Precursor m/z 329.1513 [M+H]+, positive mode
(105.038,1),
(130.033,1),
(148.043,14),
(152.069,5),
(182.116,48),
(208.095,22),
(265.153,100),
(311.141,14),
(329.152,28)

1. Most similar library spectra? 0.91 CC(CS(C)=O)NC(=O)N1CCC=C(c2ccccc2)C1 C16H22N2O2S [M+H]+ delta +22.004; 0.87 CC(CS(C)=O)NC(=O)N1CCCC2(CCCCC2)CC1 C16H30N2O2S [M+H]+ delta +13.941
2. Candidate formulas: C13H23F3N2O2S (+2.4 ppm), C18H26ClFS (+3.8 ppm), C13H26F2N2OS2 (-4.4 ppm); 50 CHNOPSFCl formulas within 10 ppm
3. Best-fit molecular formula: C13H23F3N2O2S
4. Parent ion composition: C13H24F3N2O2S+
5. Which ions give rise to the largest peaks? 265.153 C12H20F3N2O+, 208.095 C9H13F3NO+, 182.116 C8H15F3N+
6. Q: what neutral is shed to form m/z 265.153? CH4OS
7. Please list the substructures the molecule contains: urea; piperidine; trifluoromethyl
8. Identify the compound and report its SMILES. C1CN(C(=O)NC(C)CS(C)=O)CC(C)(C)C1C(F)(F)F
9. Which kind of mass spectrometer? Bruker timsTOF Pro 2
10. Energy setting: 20 eV
11. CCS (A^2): 170.4
